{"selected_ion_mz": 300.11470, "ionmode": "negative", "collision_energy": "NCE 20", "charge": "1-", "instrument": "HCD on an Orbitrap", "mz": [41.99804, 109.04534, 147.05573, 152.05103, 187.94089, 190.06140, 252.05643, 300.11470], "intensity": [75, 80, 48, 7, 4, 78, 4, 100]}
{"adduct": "[M-H]-", "neutral_mass": "301.1227", "fragments": "252.05643 C14H7FN3O-, 190.06140 C9H8N3O2-, 147.05573 C8H7N2O-, 109.04534 C7H6F-, 41.99804 CNO-", "diagnostic_ions": "41.99804 = cyanate", "formula": "C16H16FN3O2", "smiles": "O=C(Cc1cccc(F)c1)NC1CCc2n[nH]c(=O)cc2C1"}
